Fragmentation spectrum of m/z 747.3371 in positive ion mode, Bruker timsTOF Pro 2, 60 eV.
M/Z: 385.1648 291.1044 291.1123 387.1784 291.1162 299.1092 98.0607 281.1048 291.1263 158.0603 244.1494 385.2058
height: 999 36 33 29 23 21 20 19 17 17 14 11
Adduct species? [2M+Na]+
Determine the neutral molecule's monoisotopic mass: 362.1743
Based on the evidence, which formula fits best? C21H22N4O2
Assign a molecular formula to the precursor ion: C42H44N8NaO4+
Give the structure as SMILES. Cn1cc(C(=O)N2CCC(C(=O)Nc3ccccn3)CC2)c2ccccc21
